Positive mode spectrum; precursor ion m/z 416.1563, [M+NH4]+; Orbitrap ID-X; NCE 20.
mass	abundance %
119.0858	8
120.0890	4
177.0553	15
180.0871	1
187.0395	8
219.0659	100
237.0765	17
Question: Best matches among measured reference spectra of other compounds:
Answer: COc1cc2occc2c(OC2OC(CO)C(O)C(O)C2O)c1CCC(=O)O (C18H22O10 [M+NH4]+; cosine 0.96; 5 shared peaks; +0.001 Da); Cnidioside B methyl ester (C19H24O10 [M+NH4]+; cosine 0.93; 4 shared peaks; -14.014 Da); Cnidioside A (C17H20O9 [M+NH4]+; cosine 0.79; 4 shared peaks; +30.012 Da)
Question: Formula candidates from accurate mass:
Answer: C16H22ClF3N2O4 (+1.1 ppm), C12H23F5N4OS2 (-2.2 ppm), C18H13F3N8 (+2.4 ppm), C18H22O10 (+3.0 ppm), C14H27ClF4N2S2 (-3.9 ppm); 83 CHNOPSFCl formulas within 5 ppm
Question: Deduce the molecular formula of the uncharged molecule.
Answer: C18H22O10
Question: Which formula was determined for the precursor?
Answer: C18H26NO10+
Question: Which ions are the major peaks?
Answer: 237.0765 C12H13O5+; 219.0659 C12H11O4+; 187.0395 C11H7O3+; 177.0553 C10H9O3+; 119.0858 C9H11+
Question: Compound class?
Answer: Carbohydrates and carbohydrate conjugates
Question: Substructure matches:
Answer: carboxylic acid; alcohol; methoxy; glycoside; benzene ring; furan
Question: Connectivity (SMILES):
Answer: COc1c(OC2OC(CO)C(O)C(O)C2O)c(CCC(=O)O)cc2ccoc12
Question: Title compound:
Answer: Cnidioside B
